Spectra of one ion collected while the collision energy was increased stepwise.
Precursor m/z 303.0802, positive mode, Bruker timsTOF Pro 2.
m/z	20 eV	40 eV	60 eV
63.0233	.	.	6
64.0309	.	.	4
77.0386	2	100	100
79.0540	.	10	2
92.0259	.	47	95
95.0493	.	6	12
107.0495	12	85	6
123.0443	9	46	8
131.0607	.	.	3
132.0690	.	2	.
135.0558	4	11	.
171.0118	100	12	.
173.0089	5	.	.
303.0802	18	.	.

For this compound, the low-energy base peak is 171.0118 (C7H7O3S+) and the high-energy base peak is 77.0386 (C6H5+).
ADDUCT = [M+H]+
FORMULA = C15H14N2O3S
SMILES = COc1ccc(S(=O)(=O)n2c(C)nc3ccccc32)cc1
